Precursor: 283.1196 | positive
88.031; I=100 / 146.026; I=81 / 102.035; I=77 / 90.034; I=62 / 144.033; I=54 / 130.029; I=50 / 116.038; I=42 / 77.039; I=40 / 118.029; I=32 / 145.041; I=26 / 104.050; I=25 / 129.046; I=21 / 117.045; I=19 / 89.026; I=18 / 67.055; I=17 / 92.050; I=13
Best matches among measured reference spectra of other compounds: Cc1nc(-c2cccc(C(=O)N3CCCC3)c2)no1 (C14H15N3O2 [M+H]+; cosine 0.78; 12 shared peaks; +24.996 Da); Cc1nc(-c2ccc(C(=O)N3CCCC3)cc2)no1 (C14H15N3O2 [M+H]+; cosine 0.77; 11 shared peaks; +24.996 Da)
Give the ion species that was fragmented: [M+H]+
Suggest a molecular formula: C15H14N4O2
Which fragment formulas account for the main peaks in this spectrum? 102.035 C7H4N+, 90.034 C6H4N+, 88.031 C7H4+
Tentative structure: N#CC1(c2nc(-c3ccc(C(N)=O)cc3)no2)CCCC1
Which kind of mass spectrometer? Bruker timsTOF Pro 2
Collision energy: 60 eV
CCS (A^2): 181.0
